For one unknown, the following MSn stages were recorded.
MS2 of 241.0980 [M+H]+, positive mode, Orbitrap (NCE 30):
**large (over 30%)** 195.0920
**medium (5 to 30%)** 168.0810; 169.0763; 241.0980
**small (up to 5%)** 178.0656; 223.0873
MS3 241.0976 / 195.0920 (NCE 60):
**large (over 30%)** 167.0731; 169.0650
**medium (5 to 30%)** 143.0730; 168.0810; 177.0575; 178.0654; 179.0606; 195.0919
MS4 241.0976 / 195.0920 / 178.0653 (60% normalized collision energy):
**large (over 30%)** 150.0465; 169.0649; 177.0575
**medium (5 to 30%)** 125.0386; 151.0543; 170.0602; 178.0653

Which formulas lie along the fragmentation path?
C14H13N2O2+, minus CH2O2 gives C13H11N2+, minus H3N gives C13H8N+
Q: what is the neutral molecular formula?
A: C14H12N2O2
Q: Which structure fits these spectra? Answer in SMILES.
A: Nc1ccc(C=Cc2cccc(C(=O)O)n2)cc1
